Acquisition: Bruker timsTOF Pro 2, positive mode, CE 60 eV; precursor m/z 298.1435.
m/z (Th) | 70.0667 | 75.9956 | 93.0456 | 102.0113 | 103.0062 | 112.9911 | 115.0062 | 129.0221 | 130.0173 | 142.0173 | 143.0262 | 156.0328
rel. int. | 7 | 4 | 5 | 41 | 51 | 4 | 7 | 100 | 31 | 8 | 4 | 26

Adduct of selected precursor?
[M+H]+
Formula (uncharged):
C13H20ClN5O
Equivalents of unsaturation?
6
Assigned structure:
CC(C)N(C)C(=O)N1CCN(c2ncncc2Cl)CC1
